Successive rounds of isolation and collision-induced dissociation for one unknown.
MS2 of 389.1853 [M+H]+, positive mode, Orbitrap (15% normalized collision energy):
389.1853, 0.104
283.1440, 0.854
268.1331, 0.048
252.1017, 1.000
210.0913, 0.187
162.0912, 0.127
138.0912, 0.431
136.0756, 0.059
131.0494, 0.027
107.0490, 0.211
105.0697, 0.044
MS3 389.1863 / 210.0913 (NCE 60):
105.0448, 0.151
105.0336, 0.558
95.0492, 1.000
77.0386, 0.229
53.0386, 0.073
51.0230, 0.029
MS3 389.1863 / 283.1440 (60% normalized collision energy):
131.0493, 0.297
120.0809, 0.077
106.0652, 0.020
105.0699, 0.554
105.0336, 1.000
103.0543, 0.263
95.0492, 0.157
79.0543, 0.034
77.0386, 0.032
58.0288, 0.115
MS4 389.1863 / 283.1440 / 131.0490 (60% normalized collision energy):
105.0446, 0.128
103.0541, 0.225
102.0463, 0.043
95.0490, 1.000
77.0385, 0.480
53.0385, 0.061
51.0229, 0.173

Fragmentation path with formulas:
C24H25N2O3+, minus C10H13NO2 gives C14H12NO+
C24H25N2O3+, minus C7H6O gives C17H19N2O2+, minus C8H12N2O gives C9H7O+
Question: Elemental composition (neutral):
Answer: C24H24N2O3
Question: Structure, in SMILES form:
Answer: CN(Cc1ccc(O)cc1)C(=O)CC(NC(=O)c1ccccc1)c1ccccc1
